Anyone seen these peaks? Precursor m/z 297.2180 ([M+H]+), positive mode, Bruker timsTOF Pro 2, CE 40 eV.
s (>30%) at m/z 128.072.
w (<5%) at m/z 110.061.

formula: C16H28N2O3
precursor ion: C16H29N2O3+
fragments: 128.072 C6H10NO2+, 110.061 C6H8NO+
groups: carboxylic acid; amide; tertiary amine; pyrrolidine
smiles: CC(C)N(C(=O)CN1CCC(C(=O)O)C1)C1CCCCC1
name: 1-{[cyclohexyl(propan-2-yl)carbamoyl]methyl}pyrrolidine-3-carboxylic acid
